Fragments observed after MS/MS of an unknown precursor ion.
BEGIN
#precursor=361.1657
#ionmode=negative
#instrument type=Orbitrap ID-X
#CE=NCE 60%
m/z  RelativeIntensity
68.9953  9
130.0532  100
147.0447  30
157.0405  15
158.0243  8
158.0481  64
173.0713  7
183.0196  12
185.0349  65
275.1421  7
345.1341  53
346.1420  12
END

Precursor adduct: [M-H]-. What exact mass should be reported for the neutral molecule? 362.1743. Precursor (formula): C21H21N4O2-. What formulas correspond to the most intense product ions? 345.1341 C20H17N4O2-; 185.0349 C10H5N2O2-; 158.0481 C9H6N2O-; 157.0405 C9H5N2O-; 130.0532 C8H6N2-. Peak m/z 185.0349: C10H5N2O2-. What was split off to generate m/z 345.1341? CH4. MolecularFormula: C21H22N4O2. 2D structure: c1(-c2cn[nH]c2)ccc(C(=O)Nc2ccc3c(c2)CCNCC3)c(OC)c1. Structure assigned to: Melk-ti.
